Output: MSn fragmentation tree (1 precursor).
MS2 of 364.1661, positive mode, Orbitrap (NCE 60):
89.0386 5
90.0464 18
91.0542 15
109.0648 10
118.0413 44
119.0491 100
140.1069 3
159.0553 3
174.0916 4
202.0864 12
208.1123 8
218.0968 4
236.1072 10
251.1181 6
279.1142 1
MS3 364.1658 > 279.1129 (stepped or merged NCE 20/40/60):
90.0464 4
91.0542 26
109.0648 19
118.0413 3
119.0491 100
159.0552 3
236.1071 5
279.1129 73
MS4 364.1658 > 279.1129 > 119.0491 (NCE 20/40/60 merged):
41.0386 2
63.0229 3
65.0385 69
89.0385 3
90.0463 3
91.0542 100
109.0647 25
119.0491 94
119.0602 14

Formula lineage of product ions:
C21H22N3O3+ -(C4H7NO)-> C17H15N2O2+ -(C9H8N2O)-> C8H7O+
Adduct	[M+H]+
Formula	C21H21N3O3
Smiles	O=C(Nc1ccc2c(c1)C(=O)NCC2)c1ccc(CN2CCCC2=O)cc1
